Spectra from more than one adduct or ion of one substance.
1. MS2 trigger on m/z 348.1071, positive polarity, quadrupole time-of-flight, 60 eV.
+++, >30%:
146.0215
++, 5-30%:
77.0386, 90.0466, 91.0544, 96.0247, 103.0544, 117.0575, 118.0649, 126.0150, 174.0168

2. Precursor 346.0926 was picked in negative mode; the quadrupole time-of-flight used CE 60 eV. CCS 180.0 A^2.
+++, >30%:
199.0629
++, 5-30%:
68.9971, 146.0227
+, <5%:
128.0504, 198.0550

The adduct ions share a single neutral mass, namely 347.0998 from 348.1071 as [M+H]+; 347.0999 from 346.0926 as [M-H]-.
FORMULA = C16H12F3N5O
FRAGMENTS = from the [M+H]+ precursor, 174.0168 C7H3F3NO+; 146.0215 C6H3F3N+; 126.0150 C6H2F2N+; 91.0544 C7H7+; 77.0386 C6H5+
SMILES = Cc1ccc(-c2nnc(NC(=O)c3ccc(C(F)(F)F)nc3)[nH]2)cc1
